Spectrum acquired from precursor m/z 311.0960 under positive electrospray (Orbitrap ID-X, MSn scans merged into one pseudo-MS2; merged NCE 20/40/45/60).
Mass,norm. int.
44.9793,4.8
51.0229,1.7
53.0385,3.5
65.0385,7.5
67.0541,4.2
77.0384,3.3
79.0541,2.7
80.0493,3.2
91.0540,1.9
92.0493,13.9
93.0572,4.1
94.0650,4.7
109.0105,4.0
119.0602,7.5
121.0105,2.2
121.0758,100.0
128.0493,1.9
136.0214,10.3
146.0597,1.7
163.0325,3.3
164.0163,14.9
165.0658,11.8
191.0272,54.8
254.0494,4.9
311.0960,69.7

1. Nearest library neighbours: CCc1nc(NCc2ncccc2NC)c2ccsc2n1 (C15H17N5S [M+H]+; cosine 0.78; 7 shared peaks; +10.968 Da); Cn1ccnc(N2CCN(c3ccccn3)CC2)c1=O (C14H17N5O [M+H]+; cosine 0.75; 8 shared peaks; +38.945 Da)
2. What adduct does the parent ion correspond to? [M+H]+
3. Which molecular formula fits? C16H14N4OS
4. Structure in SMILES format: Cc1cccc2sc(NC(=O)c3cc4c(nn3)CCC4)nc12
